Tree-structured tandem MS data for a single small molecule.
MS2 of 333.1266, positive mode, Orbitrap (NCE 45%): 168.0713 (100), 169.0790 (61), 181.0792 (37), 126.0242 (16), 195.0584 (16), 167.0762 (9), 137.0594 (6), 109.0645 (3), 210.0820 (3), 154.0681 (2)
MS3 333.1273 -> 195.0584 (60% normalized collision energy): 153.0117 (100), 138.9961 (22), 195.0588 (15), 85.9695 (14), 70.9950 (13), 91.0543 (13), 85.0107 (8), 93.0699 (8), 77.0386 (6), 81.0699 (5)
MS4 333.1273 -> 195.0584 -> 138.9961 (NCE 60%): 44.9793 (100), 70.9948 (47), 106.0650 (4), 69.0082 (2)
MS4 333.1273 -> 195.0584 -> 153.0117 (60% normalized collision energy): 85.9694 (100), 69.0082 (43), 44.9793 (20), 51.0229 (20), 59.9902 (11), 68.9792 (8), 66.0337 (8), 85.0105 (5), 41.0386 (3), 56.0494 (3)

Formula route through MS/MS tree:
C17H21N2O3S+ -(C8H10O2)-> C9H11N2OS+ -(C4H8)-> C5H3N2OS+
C17H21N2O3S+ -(C8H10O2)-> C9H11N2OS+ -(C3H6)-> C6H5N2OS+
ADDUCT	[M+H]+
FORMULA	C17H20N2O3S
SMILES	C1c2sc(NC(=O)COc3ccc(OC)cc3)nc2CCC1C
